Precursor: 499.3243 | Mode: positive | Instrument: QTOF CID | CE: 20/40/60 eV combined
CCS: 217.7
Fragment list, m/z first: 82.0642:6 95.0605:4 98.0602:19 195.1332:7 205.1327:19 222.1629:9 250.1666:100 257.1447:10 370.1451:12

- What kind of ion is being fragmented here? [2M+H]+
- State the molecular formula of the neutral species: C12H19N5O
- DBE: 6
- Proposed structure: C1C(N)CCCN1C(=O)Cn1cc(C2CC2)nn1
